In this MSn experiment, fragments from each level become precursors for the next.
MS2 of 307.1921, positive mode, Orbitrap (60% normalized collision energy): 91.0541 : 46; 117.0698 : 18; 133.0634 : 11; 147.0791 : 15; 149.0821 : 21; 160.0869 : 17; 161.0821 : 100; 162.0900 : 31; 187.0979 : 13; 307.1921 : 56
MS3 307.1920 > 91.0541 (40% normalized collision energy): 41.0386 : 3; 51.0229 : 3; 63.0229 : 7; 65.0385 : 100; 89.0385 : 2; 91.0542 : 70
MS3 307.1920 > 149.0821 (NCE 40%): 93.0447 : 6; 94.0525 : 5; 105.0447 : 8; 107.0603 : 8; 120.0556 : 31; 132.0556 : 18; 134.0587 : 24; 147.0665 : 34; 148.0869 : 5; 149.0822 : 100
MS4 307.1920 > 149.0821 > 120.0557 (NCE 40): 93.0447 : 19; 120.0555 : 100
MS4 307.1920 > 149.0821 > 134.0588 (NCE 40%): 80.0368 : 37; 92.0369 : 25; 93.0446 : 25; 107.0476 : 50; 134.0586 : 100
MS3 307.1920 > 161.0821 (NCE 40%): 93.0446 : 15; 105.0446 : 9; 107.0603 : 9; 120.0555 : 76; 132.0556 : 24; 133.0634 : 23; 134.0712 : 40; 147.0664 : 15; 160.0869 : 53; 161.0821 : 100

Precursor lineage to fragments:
C19H23N4+ -(C12H16N4)-> C7H7+
C19H23N4+ -(C12H14)-> C7H9N4+ -(CH3N)-> C6H6N3+
C19H23N4+ -(C12H14)-> C7H9N4+ -(CH3)-> C6H6N4+
C19H23N4+ -(C11H14)-> C8H9N4+
ADDUCT	[M+H]+
FORMULA	C19H22N4
SMILES	Cn1c(N2CCC(Cc3ccccc3)CC2)nc2cccnc21
